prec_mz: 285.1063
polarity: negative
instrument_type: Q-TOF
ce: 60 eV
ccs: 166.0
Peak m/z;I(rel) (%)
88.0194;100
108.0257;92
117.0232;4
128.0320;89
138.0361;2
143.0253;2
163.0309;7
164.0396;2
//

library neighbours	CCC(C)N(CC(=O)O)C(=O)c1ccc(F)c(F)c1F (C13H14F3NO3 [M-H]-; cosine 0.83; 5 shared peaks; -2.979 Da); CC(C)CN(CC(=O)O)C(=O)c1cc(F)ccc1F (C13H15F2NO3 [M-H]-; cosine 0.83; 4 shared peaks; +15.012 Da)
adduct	[M-H]-
formula	C13H16F2N2O3
fragments	163.0309 C8H4FN2O-; 128.0320 C6H4F2N-; 108.0257 C6H3FN-; 88.0194 C6H2N-
smiles	CC(C)(C)C(NC(=O)c1ccc(C(F)F)nc1)C(=O)O
name	2-{[6-(difluoromethyl)pyridin-3-yl]formamido}-3,3-dimethylbutanoic acid
